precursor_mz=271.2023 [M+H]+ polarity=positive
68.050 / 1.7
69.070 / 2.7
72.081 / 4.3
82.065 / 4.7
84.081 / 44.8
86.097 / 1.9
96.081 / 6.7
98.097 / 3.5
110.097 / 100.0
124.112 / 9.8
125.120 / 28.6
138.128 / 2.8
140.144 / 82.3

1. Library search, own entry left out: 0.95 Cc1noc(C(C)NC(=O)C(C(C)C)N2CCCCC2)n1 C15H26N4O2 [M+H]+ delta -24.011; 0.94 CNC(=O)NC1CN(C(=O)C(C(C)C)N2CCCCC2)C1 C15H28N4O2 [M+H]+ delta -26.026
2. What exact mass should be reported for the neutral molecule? 270.1943
3. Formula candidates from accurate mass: C14H26N2O3 (+2.5 ppm), C12H23FN6 (-6.7 ppm), C7H23FN8O2 (+8.2 ppm); 4 CHNOPSFCl formulas within 10 ppm
4. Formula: C14H26N2O3
5. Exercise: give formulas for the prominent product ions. 140.144 C9H18N+, 110.097 C7H12N+, 84.081 C5H10N+
6. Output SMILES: N(C)(C(=O)C(C(C)C)N1CCCCC1)C(C)C(=O)O
7. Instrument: Bruker timsTOF Pro 2
8. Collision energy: 60 eV
9. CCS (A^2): 160.1
